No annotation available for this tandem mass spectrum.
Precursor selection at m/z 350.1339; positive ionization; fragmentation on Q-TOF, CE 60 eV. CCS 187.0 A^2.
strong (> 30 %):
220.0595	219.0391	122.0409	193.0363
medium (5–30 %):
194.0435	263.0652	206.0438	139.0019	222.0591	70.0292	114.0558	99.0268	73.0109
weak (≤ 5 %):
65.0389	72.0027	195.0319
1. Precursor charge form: [M+H]+
2. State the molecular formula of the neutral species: C17H20FN3O2S
3. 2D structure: Cc1nc(-c2ccc(F)cc2)sc1C(C)NC(=O)N1CCOCC1
